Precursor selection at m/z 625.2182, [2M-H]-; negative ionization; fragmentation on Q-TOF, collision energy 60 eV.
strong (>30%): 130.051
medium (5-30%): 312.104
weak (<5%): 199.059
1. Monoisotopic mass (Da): 313.1126
2. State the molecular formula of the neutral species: C15H17F2NO4
3. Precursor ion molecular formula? C30H33F4N2O8-
4. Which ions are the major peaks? 130.051 C5H8NO3-
5. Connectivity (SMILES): C1C(C(=O)O)OCCN1C(=O)CCCc1ccc(F)c(F)c1
6. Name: 4-[4-(3,4-difluorophenyl)butanoyl]morpholine-2-carboxylic acid
